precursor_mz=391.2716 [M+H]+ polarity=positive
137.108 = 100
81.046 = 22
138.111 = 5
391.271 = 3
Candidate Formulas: C14H34N10OS (+1.4 ppm), C21H34N4O3 (+3.2 ppm), C16H32F2N8O (-6.1 ppm), C26H34N2O (-7.1 ppm); 23 CHNOPSFCl formulas within 10 ppm
Formula: C21H34N4O3
Fragments: 137.108 C8H13N2+; 81.046 C4H5N2+
Groups: carboxylic acid; amide; tertiary amine; piperazine; pyrazole
Smiles: C1CC(C(=O)O)CCC1CC(=O)N1CCN(Cc2cnn(C(C)(C)C)c2)CC1
Instrument: Bruker timsTOF Pro 2
Collision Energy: 20 eV
Ccs: 209.7
